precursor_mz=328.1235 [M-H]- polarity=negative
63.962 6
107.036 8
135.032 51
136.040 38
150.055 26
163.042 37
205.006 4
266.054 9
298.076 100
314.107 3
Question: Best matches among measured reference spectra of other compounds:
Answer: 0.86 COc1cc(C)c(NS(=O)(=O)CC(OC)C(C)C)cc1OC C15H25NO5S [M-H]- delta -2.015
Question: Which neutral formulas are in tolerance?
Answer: C10H18F3N5O4 (-0.9 ppm), C15H23NO5S (+3.3 ppm), C11H23NO10 (-4.3 ppm), C8H18ClF2N9O (+5.1 ppm), C21H16FN3 (-6.2 ppm); 43 CHNOPSFCl formulas within 10 ppm
Question: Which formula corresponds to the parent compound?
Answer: C15H23NO5S
Question: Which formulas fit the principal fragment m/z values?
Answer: 298.076 C13H16NO5S-; 150.055 C8H8NO2-; 63.962 O2S-
Question: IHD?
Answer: 5
Question: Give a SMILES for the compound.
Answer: COc1cc(C)c(NS(=O)(=O)CC(OC)C2CC2)cc1OC
Question: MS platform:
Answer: Bruker timsTOF Pro 2
Question: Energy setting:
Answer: 40 eV
Question: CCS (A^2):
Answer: 177.8
